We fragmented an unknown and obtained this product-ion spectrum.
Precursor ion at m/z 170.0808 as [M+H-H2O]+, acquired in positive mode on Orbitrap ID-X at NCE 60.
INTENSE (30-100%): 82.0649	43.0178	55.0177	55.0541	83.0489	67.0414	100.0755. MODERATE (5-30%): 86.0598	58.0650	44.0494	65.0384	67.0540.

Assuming [M+H-H2O]+, what neutral mass results? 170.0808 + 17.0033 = 187.0841 Da.
A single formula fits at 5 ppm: C8H13NO4 (-2.0 ppm; RDBE 3).
Peak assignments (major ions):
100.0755 C5H10NO+, loss of C3H2O2
86.0598 C4H8NO+, loss of C4H4O2
83.0489 C5H7O+, loss of C3H5NO2
82.0649 C5H8N+, loss of C3H4O3
67.0414 C4H5N+, loss of C4H7O3
58.0650 C3H8N+, loss of C5H4O3
55.0541 C4H7+, loss of C4H5NO3
55.0177 C3H3O+, loss of C5H9NO2
43.0178 C2H3O+, loss of C6H9NO2
Confirmed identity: Alaremycin 2, C8H13NO4, CC(=O)NC(C)C(=O)CCC(=O)O
Some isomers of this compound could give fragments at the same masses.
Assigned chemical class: Keto acids and derivatives / Medium-chain keto acids and derivatives
